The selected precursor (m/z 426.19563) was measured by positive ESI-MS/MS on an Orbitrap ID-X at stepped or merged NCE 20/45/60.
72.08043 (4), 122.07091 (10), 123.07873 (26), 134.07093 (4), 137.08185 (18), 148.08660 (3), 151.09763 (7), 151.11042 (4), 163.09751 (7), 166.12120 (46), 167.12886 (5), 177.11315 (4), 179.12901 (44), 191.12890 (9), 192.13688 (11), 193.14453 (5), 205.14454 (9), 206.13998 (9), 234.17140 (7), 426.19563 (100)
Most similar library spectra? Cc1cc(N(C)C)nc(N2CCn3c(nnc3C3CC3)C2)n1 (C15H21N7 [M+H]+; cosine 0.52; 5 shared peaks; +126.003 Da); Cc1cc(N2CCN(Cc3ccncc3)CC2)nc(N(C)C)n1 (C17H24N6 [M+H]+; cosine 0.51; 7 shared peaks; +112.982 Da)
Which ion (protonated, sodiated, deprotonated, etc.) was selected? [M+H]+
Anyone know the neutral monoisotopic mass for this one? 425.1885
Determine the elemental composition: C22H27N5O2S
Formula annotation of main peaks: 179.12901 C9H15N4+; 166.12120 C8H14N4+; 123.07873 C6H9N3+
What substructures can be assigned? sulfonamide; benzene ring; piperazine
Annotation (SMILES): CCN(CC)c1ccc(N2CCN(S(=O)(=O)c3ccc4ccccc4c3)CC2)nn1
